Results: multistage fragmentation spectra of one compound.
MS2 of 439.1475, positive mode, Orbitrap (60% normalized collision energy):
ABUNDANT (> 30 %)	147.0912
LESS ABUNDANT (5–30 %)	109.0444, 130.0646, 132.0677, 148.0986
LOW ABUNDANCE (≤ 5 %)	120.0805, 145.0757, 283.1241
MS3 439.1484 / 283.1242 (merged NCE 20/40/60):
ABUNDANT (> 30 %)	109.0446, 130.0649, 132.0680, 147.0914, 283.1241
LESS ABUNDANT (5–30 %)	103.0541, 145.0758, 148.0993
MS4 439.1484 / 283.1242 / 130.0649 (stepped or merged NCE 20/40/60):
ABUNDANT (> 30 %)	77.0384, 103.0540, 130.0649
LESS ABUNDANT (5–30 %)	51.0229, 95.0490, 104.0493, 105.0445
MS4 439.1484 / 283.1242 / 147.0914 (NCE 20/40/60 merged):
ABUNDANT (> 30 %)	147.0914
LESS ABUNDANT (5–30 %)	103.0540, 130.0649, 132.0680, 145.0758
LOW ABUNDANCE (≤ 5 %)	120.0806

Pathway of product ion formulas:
C24H24FN2O3S+, minus C7H8O2S gives C17H16FN2O+, minus C8H8FNO gives C9H8N+
C24H24FN2O3S+, minus C7H8O2S gives C17H16FN2O+, minus C8H5FO gives C9H11N2+
{"adduct": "[M+H]+", "formula": "C24H23FN2O3S", "smiles": "c12cc(NC(=O)Cc3ccc(F)cc3)ccc1N(S(=O)(=O)c1ccc(C)cc1)CCC2"}
